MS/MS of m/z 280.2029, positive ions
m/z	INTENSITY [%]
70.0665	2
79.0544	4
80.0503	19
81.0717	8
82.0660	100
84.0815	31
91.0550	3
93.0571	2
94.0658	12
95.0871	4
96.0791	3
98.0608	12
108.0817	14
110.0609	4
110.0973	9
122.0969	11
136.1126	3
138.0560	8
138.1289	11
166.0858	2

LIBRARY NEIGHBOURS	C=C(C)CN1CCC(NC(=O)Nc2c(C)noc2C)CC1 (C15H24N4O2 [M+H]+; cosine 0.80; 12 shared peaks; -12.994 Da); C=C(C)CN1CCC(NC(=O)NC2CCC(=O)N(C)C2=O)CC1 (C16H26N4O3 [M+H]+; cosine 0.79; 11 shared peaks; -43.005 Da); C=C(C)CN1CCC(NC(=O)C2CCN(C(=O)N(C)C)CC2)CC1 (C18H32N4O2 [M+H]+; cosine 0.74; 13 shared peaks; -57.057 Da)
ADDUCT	[M+H]+
CANDIDATE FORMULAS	C8H25N9S (+0.9 ppm), C13H30NO3P (-2.5 ppm), C15H25N3O2 (+3.4 ppm), C8H22FN9O (+8.9 ppm); 9 CHNOPSFCl formulas within 10 ppm
FORMULA	C15H25N3O2
FRAGMENTS	108.0817 C7H10N+, 98.0608 C5H8NO+, 84.0815 C5H10N+, 82.0660 C5H8N+, 80.0503 C5H6N+
DIAGNOSTIC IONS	84.0815 = tetrahydropyridinium (piperidine type)
GROUPS	amide; lactam; tertiary amine; piperidine
SMILES	C=C(C)CN1CCC(NC(=O)C2CC(=O)N(C)C2)CC1
INSTRUMENT	Bruker timsTOF Pro 2
COLLISION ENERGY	60 eV
CCS	167.3
